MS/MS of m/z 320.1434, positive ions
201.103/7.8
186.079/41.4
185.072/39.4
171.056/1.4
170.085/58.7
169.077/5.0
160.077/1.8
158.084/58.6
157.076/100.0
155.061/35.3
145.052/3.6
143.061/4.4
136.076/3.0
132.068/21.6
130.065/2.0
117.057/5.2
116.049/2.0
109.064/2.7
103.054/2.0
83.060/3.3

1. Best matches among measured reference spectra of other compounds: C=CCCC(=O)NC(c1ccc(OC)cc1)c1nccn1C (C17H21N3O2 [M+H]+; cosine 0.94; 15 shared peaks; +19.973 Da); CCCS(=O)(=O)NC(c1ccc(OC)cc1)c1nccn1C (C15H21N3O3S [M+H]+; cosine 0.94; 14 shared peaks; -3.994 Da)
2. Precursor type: [M+H]+
3. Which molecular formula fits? C16H21N3O2S
4. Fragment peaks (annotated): 201.103 C12H13N2O+; 186.079 C11H10N2O+; 185.072 C11H9N2O+; 170.085 C11H10N2+; 158.084 C10H10N2+; 157.076 C10H9N2+; 155.061 C10H7N2+; 117.057 C8H7N+
5. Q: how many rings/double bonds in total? 8
6. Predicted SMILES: O(C)c1ccc(C(NC(=O)CCSC)c2nccn2C)cc1
7. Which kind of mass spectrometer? Bruker timsTOF Pro 2
8. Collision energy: 60 eV
9. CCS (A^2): 174.6
